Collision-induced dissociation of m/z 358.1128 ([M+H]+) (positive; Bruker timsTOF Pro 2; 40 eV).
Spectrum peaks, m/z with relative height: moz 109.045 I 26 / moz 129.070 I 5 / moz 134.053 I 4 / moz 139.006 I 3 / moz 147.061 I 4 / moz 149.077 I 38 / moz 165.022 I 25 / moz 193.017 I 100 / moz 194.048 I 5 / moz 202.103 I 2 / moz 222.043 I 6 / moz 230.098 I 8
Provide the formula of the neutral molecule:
C19H17ClFN3O
What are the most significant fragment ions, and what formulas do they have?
222.043 C10H9ClN3O+; 193.017 C9H6ClN2O+; 165.022 C8H6ClN2+; 149.077 C10H10F+; 109.045 C7H6F+
Canonical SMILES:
O=c1cc(CN2CCCC2c2ccc(F)cc2)nc2ccc(Cl)cn12
What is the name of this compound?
7-chloro-2-{[2-(4-fluorophenyl)pyrrolidin-1-yl]methyl}-4H-pyrido[1,2-a]pyrimidin-4-one
